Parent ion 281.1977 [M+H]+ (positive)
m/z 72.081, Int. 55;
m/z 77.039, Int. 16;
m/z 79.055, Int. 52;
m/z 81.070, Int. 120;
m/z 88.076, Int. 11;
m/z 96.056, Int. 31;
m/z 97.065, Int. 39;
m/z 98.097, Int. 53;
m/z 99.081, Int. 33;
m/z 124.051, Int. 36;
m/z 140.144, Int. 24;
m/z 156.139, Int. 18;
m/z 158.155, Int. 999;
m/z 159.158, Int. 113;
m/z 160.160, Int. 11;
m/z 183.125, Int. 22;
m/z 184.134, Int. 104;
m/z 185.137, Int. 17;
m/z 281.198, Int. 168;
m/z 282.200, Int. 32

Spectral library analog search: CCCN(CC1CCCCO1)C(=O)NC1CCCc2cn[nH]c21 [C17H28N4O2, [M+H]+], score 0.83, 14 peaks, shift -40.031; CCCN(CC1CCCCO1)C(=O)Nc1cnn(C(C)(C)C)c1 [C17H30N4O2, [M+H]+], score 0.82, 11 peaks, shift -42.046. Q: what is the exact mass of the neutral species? 280.1899. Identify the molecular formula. C14H24N4O2. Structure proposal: CCCN(CC1CCCCO1)C(=O)Nc1cnn(C)c1. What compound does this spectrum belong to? 3-(1-methyl-1H-pyrazol-4-yl)-1-[(oxan-2-yl)methyl]-1-propylurea. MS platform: Bruker timsTOF Pro 2. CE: 20/40/60 eV combined. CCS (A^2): 170.1.
